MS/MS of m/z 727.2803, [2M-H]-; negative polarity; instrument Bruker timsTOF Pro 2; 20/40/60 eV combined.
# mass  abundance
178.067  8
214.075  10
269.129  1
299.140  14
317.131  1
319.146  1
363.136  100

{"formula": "C18H21FN2O5", "fragments": "363.136 C18H20FN2O5-; 299.140 C17H19N2O3-; 178.067 C10H9FNO-", "rdbe": "9", "smiles": "O=C(O)CN(C(=O)c1cc(N2CCCC2=O)ccc1F)C1CCOCC1"}
